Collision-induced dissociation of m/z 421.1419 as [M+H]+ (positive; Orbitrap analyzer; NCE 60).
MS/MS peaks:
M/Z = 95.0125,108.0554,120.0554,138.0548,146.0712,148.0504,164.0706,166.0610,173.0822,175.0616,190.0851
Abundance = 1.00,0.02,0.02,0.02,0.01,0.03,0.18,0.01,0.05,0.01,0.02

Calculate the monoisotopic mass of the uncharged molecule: 420.1346. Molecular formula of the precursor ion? C21H18FN6O3+. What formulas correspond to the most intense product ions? 173.0822 C9H9N4+, 164.0706 C9H10NO2+, 95.0125 C5H3O2+. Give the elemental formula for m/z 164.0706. C9H10NO2+. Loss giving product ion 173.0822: C12H9FN2O3. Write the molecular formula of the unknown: C21H17FN6O3. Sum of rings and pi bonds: 16. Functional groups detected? amide, aniline nitrogen, benzene ring, piperazine, furan, pyrimidine, aryl fluoride. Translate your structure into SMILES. c1coc(C(=O)N2CCN(c3ncncc3-c3nc(-c4ccccc4F)no3)CC2)c1.
